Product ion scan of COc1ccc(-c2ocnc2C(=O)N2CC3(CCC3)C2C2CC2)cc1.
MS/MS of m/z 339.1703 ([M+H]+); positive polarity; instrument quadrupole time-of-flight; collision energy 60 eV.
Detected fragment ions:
77.0398  18; 79.0556  6; 91.0554  10; 92.0269  3; 93.0712  4; 103.0429  3; 107.0503  10; 116.0505  5; 119.0503  29; 131.0376  4; 135.0450  100; 146.0614  48; 174.0562  9; 202.0507  3
